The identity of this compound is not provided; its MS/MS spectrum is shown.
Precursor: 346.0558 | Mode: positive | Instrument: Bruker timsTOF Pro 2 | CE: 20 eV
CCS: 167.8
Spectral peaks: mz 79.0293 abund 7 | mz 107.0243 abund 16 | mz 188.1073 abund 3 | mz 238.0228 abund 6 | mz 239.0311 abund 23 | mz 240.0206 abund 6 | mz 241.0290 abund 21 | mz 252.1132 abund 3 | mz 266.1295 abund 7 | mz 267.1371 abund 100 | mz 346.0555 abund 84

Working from [M+H]+: M = 346.0558 - 1.0073 = 345.0485 Da.
Elemental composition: C16H16BrN3O, +2.5 ppm, RDBE 10.
Main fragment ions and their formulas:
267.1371 C16H17N3O+, loss of a bromine radical (Br)
266.1295 C16H16N3O+, loss of hydrogen bromide (BrH)
239.0311 C11H14BrN+, loss of C5H3N2O
107.0243 C5H3N2O+, loss of C11H14BrN
79.0293 C4H3N2+, loss of C12H14BrNO
Here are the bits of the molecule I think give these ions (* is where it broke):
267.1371 *c1cc(CC)c2c(c1)CCCN2C(=O)c1cnccn1
266.1295 *c1cc(CC)c2c(c1)CCCN2C(=O)c1cnccn1
239.0311 *N1CCCc2cc(Br)cc(CC)c21
107.0243 *C(=O)c1cnccn1
The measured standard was 6-bromo-8-ethyl-1-(pyrazine-2-carbonyl)-1,2,3,4-tetrahydroquinoline (C16H16BrN3O), SMILES c12cc(Br)cc(CC)c1N(C(=O)c1cnccn1)CCC2.
